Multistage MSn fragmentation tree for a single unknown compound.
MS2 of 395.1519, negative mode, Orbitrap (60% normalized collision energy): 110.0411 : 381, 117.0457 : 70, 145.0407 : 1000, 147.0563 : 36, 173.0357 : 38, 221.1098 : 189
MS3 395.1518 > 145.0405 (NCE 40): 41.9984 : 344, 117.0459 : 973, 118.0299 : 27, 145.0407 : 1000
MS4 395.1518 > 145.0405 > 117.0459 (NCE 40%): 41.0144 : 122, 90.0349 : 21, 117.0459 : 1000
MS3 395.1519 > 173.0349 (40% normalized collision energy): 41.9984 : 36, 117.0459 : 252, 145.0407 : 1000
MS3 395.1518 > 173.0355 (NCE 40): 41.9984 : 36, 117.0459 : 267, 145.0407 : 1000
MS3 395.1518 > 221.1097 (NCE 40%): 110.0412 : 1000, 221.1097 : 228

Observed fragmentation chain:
C21H20FN4O3- -(C13H15FN2O2)-> C8H5N2O- -(CO)-> C7H5N2-
C21H20FN4O3- -(C12H15FN2O)-> C9H5N2O2-
C21H20FN4O3- -(C12H15FN2O)-> C9H5N2O2-
C21H20FN4O3- -(C9H6N2O2)-> C12H14FN2O-
1. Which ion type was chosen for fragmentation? [M-H]-
2. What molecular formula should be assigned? C21H21FN4O3
3. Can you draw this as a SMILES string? c1cc(F)cc(NC(=O)C2CCN(C(=O)Cn3c(=O)[nH]c4ccccc43)CC2)c1
